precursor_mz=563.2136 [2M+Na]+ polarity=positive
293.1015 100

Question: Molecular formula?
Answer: C14H14N4O2
Question: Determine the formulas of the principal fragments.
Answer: 293.1015 C14H14N4NaO2+
Question: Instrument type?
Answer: Bruker timsTOF Pro 2
Question: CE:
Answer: 40 eV
Question: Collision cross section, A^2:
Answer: 244.3
